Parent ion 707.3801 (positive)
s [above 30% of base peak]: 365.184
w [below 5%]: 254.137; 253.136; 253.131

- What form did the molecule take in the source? [2M+Na]+
- What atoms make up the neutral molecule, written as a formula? C20H26N2O3
- Annotate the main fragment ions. 365.184 C20H26N2NaO3+
- Functional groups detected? amide, lactam, benzene ring
- Please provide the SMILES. CCOC1CC1C(=O)N1CC(CCN2CCCC2=O)c2ccccc21
- Instrument: Bruker timsTOF Pro 2
- Which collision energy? 60 eV
- Collision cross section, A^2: 256.6
